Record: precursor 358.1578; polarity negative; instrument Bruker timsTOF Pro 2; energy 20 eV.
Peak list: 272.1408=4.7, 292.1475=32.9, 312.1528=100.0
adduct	[M+HCOO]-
formula	C15H21F2N3O2
smiles	O=C(NCC(F)(F)C1(O)CCCCC1)c1n[nH]c2c1CCC2
name	N-[2,2-difluoro-2-(1-hydroxycyclohexyl)ethyl]-1H,4H,5H,6H-cyclopenta[c]pyrazole-3-carboxamide
